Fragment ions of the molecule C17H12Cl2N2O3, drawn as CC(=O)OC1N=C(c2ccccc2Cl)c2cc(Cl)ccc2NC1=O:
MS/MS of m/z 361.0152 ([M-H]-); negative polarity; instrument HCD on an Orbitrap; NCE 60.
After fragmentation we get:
m/e  Height
102.034  44
86.024  52
59.013  100
41.998  68
